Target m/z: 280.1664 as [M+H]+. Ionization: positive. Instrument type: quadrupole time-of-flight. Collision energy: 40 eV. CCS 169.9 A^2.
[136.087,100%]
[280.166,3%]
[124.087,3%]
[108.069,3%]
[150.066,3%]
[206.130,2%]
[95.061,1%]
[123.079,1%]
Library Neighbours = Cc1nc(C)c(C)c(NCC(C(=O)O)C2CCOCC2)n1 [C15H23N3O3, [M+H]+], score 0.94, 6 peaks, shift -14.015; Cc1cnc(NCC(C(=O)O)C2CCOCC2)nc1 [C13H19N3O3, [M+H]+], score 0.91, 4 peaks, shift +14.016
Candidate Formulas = C14H21N3O3 (+3.0 ppm), C9H22ClN7O (+6.0 ppm), C14H24ClF2N (+9.3 ppm); 12 CHNOPSFCl formulas within 10 ppm
Formula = C14H21N3O3
Smiles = Cc1cc(NCC(C(=O)O)C2CCOCC2)nc(C)n1
